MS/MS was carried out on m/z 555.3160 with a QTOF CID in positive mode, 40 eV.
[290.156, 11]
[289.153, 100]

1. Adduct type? [2M+Na]+
2. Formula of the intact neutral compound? C14H22N2O3
